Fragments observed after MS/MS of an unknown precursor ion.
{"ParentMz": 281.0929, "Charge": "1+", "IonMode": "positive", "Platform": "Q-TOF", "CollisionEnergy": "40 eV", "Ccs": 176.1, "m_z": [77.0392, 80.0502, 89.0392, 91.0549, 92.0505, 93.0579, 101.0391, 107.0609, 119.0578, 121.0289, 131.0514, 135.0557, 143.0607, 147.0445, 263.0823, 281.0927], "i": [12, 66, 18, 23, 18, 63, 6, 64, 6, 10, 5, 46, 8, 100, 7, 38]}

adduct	[M+H]+
neutral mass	280.0848
precursor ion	C16H13N2O3+
formula	C16H12N2O3
rdbe	12
smiles	O=C(NCc1ccncc1)c1cc(=O)c2ccccc2o1
